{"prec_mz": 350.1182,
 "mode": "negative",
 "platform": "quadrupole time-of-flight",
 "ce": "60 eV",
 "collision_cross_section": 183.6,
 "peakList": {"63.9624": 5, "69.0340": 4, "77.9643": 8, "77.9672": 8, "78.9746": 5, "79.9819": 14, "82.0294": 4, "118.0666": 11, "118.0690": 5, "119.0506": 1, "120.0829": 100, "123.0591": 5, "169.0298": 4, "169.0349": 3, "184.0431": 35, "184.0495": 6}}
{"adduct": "[M-H]-", "candidate_formulas": "C16H21N3O4S (+0.6 ppm), C16H18F5NO2 (-0.8 ppm), C9H21F3N5O4P (-8.1 ppm); 74 CHNOPSFCl formulas within 10 ppm", "formula": "C16H21N3O4S", "smiles": "O=S(=O)(NCC1CCOC1c1nc(C)no1)c1ccc(C)c(C)c1"}
